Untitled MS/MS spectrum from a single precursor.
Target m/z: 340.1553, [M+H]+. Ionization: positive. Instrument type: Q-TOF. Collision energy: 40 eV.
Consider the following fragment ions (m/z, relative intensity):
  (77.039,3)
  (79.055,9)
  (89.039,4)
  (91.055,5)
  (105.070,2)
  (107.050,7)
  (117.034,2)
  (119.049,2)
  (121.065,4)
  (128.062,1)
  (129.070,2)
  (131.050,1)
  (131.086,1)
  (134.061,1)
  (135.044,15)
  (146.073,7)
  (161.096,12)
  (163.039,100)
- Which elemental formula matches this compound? C20H21NO4
- Structural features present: carboxylic acid; amide; methoxy; benzene ring; pyrrolidine
- Putative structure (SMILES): COc1cccc(C2CCCN2C(=O)c2cccc(CC(=O)O)c2)c1
